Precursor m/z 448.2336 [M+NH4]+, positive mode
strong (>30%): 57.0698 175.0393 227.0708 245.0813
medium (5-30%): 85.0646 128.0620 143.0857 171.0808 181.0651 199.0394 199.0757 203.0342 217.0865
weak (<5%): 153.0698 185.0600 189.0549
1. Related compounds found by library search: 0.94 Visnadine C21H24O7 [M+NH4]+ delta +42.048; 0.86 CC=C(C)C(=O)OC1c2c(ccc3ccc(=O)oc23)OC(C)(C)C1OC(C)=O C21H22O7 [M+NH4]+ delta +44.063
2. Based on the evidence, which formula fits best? C24H30O7
3. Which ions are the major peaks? 227.0708 C14H11O3+; 175.0393 C10H7O3+; 57.0698 C4H9+
4. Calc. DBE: 10
5. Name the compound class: Coumarins and derivatives / Pyranocoumarins
6. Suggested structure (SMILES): CC(C)CC(=O)OC1c2c(ccc3ccc(=O)oc23)OC(C)(C)C1OC(=O)CC(C)C
7. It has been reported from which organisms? Glehnia littoralis
8. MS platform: Orbitrap ID-X
9. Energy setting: NCE 60%
